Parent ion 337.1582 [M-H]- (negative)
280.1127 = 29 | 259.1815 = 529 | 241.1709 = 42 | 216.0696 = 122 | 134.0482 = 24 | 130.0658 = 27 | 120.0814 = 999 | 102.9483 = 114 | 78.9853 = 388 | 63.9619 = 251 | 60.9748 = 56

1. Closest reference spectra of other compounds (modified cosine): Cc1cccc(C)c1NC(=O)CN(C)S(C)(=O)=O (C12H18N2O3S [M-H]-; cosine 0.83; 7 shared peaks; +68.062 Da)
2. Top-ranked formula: C17H26N2O3S
3. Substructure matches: amide; sulfonamide; benzene ring
4. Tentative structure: Cc1ccc(C)c(NC(=O)CN(C2CCCCC2)S(C)(=O)=O)c1
5. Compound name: 2-[cyclohexyl(methylsulfonyl)amino]-N-(2,5-dimethylphenyl)acetamide
6. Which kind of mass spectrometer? Orbitrap ID-X
7. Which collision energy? NCE 60%
